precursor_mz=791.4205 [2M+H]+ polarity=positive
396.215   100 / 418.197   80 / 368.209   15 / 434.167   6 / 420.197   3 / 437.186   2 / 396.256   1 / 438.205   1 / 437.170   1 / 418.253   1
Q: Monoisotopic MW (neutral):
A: 395.2070
Q: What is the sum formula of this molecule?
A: C20H25N7O2
Q: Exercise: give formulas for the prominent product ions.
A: 396.215 C20H26N7O2+
Q: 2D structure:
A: CC(C)c1nc(C2CCN(C(=O)C(C)n3nnc(-c4ccccc4)n3)CC2)no1
Q: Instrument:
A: Bruker timsTOF Pro 2
Q: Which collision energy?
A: 20 eV
Q: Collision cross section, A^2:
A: 278.5
